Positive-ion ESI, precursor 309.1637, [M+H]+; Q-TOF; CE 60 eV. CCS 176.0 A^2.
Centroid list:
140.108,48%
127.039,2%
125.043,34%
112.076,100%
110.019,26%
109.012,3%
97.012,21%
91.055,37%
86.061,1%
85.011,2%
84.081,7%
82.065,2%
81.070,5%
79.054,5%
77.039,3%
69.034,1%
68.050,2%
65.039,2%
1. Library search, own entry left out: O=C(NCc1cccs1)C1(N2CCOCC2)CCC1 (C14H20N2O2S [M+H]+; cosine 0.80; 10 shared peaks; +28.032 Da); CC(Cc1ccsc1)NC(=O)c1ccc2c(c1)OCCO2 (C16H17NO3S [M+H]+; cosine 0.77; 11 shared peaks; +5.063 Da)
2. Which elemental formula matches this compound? C16H24N2O2S
3. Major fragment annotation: 140.108 C8H14NO+, 112.076 C6H10NO+, 91.055 C7H7+
4. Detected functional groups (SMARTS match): amide; tertiary amine; morpholine; thiophene
5. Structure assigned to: N-[(5-ethylthiophen-2-yl)methyl]-1-(morpholin-4-yl)cyclobutane-1-carboxamide
6. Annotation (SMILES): C1(C(=O)NCc2ccc(CC)s2)(N2CCOCC2)CCC1
